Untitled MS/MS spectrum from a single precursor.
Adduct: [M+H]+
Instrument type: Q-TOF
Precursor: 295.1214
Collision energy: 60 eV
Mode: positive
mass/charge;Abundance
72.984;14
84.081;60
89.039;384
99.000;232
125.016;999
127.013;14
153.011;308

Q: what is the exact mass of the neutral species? 294.1135. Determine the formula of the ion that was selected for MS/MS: C15H20ClN2O2+. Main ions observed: 153.011 C8H6ClO+; 125.016 C7H6Cl+; 89.039 C7H5+. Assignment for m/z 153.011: C8H6ClO+. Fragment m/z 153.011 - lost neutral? C7H14N2O. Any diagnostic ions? 125.016 = chlorobenzyl. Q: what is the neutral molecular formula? C15H19ClN2O2. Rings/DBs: 7. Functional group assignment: amide, lactam, benzene ring, aryl chloride. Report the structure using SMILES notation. Cc1ccc(C(=O)N(C)C2CCCCNC2=O)c(Cl)c1.
